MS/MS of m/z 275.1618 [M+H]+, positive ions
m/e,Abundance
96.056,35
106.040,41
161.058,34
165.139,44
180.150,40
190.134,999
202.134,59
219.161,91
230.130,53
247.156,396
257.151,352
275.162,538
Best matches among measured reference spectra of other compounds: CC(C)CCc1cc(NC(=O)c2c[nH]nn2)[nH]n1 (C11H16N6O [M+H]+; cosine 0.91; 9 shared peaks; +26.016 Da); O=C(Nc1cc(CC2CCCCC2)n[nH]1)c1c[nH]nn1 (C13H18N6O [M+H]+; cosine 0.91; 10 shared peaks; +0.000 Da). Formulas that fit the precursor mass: C15H21F3O (+0.3 ppm), C13H18N6O (+1.1 ppm), C13H26N2S2 (+2.9 ppm), C12H22N2O5 (+6.0 ppm); 14 CHNOPSFCl formulas within 10 ppm. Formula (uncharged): C13H18N6O. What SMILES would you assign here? O=C(Nc1cc(C2CCCCCC2)[nH]n1)c1c[nH]nn1. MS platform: Bruker timsTOF Pro 2. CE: 20/40/60 eV combined. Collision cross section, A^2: 171.5.
